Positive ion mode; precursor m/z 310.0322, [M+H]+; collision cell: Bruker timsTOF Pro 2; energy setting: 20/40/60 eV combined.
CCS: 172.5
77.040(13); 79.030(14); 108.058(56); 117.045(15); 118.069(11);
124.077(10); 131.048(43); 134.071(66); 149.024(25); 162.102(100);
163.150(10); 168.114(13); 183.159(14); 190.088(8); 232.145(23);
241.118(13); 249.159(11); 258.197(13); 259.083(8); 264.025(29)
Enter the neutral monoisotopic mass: 309.0238. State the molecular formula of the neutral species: C11H13ClFNO4S. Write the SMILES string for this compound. CCCN(CC(=O)O)S(=O)(=O)c1ccc(F)c(Cl)c1.
